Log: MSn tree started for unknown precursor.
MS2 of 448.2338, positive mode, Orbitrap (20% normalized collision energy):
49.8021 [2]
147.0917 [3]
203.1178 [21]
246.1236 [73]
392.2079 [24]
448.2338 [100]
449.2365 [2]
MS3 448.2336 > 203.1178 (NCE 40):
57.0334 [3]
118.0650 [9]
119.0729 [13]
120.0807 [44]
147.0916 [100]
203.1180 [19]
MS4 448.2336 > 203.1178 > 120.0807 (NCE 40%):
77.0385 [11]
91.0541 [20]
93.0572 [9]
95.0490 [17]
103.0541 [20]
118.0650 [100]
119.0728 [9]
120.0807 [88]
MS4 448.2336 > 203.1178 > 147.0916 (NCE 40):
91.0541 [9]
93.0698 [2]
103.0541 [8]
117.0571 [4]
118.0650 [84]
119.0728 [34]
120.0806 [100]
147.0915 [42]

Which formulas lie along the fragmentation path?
C25H30N5O3+ -(C13H15N3O2)-> C12H15N2O+ -(C4H5NO)-> C8H10N+
C25H30N5O3+ -(C13H15N3O2)-> C12H15N2O+ -(C3H4O)-> C9H11N2+
1. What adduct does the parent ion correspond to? [M+H]+
2. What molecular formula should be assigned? C25H29N5O3
3. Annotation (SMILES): CCC(=O)N1CCc2cc(N3CC(C(=O)N4CCN(c5ccccn5)CC4)CC3=O)ccc21
4. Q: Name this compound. 1-(1-PROPANOYL-2,3-DIHYDRO-1H-INDOL-5-YL)-4-[4-(PYRIDIN-2-YL)PIPERAZINE-1-CARBONYL]PYRROLIDIN-2-ONE
